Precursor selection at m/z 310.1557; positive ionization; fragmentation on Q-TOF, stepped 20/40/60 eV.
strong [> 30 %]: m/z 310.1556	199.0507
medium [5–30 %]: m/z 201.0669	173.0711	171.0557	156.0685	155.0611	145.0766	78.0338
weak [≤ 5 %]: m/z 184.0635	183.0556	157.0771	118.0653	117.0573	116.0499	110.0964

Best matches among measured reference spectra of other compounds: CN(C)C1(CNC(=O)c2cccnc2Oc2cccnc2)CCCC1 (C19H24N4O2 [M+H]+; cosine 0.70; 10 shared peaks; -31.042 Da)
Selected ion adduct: [M+H]+
Which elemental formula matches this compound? C18H19N3O2
Sum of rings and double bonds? 11
Substructures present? amide; pyridine; pyrrolidine
Top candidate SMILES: O(c1cccnc1)c1ncccc1C(=O)N1CC2CCCC2C1
